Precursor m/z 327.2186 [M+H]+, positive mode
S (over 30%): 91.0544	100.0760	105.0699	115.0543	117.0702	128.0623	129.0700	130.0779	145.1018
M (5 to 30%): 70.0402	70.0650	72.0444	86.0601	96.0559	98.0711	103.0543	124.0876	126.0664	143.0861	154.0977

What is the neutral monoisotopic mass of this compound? 326.2107. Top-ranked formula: C19H26N4O. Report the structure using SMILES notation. CCn1cnnc1C1CN(CC2CCc3ccccc3C2)CCO1. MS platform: Bruker timsTOF Pro 2. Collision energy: 60 eV. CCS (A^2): 178.1.
